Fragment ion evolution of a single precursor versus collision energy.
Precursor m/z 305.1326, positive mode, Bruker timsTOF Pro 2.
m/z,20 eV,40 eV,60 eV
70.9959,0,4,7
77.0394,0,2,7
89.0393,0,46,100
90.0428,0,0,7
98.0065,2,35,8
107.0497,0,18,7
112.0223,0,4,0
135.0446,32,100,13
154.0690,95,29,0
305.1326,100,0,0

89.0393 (C7H5+) becomes the base peak at high energy, while 305.1326 (C16H21N2O2S+) holds that role at low energy.
{"adduct": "[M+H]+", "formula": "C16H20N2O2S", "smiles": "CC(C)(C)c1nc(CNC(=O)c2cccc(CO)c2)cs1"}
